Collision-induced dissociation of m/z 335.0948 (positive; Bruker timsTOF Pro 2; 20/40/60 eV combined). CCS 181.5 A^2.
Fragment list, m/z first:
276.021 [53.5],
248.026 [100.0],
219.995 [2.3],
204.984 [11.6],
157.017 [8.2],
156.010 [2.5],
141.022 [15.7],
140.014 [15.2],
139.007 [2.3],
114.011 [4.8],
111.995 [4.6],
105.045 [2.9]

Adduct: [M+H]+. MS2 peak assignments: 276.021 C9H11ClN3O3S+, 248.026 C8H11ClN3O2S+, 141.022 C6H6ClN2+. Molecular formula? C12H19ClN4O3S. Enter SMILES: CCCNC(=O)CNS(=O)(=O)c1cnc(NCC)c(Cl)c1. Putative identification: 2-[5-chloro-6-(ethylamino)pyridine-3-sulfonamido]-N-propylacetamide.
